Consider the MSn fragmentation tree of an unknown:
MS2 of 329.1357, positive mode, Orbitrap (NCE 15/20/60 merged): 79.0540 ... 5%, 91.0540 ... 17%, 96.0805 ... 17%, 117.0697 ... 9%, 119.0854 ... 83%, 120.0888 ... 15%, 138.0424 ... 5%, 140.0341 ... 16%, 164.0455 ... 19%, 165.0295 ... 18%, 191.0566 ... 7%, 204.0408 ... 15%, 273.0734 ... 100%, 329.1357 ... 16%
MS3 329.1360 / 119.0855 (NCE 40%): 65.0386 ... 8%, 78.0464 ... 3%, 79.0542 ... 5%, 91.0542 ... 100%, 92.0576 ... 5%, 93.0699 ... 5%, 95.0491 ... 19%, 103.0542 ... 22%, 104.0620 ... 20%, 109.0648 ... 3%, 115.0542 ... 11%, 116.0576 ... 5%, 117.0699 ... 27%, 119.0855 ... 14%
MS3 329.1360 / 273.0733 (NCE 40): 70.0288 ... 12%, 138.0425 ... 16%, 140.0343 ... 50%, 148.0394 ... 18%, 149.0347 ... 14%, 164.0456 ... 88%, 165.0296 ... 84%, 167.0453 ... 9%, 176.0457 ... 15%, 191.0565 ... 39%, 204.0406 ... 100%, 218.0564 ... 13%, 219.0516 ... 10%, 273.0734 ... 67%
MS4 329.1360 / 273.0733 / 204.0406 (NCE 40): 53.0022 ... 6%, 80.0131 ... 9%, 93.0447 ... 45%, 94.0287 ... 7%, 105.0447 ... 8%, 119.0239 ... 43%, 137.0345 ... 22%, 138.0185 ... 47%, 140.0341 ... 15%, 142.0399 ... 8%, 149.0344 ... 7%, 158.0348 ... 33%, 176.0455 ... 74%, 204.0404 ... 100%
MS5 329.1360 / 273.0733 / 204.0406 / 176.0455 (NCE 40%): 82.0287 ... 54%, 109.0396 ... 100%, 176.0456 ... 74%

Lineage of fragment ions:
C15H17N6O3+, minus C4H8 gives C11H9N6O3+, minus C2H3N3 gives C9H6N3O3+, minus CO gives C8H6N3O2+
Question: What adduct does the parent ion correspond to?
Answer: [M+H]+
Question: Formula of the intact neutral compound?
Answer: C15H16N6O3
Question: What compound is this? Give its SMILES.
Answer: CC(C)(C)OC(=O)c1ccc(-n2[nH]cc(-n3ccnn3)c2=O)nc1
Question: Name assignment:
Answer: IOX4
